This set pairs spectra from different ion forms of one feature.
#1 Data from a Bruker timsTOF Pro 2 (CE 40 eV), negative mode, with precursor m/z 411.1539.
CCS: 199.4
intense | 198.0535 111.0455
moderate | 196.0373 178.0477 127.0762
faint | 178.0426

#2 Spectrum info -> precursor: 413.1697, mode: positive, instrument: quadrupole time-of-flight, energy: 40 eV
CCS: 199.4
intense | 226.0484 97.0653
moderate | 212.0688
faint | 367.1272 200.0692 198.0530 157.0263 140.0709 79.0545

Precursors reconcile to 412.1612 from 411.1539 as [M-H]-; 412.1624 from 413.1697 as [M+H]+.
1. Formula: C20H23F3N2O4
2. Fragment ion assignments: from the [M-H]- precursor, 198.0535 C10H7F3N-; 196.0373 C10H5F3N-; 178.0477 C10H6F2N-; 127.0762 C7H11O2-; 111.0455 C6H7O2-
3. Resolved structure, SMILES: CCOC(=O)C1(CNC(=O)c2cc3cc(C(F)(F)F)ccc3n2C)CCCOC1
